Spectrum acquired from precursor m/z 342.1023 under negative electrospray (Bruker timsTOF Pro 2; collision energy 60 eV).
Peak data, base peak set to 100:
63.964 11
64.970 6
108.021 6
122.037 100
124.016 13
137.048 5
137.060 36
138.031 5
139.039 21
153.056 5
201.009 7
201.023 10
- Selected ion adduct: [M-H]-
- Neutral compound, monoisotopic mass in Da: 343.1090
- Which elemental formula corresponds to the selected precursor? C15H20NO6S-
- Fragment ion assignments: 137.060 C8H9O2-, 122.037 C7H6O2-, 63.964 O2S-
- formula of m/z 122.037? C7H6O2-
- Loss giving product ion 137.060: C7H11NO4S
- What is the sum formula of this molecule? C15H21NO6S
- Sum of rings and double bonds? 6
- Annotated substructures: carboxylic acid, methoxy, sulfonamide, benzene ring, piperidine
- Structure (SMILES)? COc1cc(OC)cc(S(=O)(=O)N2CCC(C(=O)O)C(C)C2)c1
